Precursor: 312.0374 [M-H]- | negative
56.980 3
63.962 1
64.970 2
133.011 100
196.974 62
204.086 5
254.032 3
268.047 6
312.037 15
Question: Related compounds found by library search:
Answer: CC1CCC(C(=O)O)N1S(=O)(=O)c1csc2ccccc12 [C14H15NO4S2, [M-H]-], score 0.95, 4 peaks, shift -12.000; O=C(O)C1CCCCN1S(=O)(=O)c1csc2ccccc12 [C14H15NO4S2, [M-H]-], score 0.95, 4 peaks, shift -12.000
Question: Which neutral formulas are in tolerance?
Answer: C13H15NO4S2 (+1.4 ppm), C10H11ClF3N3O3 (+1.8 ppm), C14H8FN5OS (+4.2 ppm), C10H13F2NO6S (+4.8 ppm); 33 CHNOPSFCl formulas within 5 ppm
Question: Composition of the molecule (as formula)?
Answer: C13H15NO4S2
Question: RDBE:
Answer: 7
Question: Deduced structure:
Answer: CCCN(CC(=O)O)S(=O)(=O)c1csc2ccccc12
Question: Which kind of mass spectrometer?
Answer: Orbitrap ID-X
Question: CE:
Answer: stepped or merged NCE 20/30/60
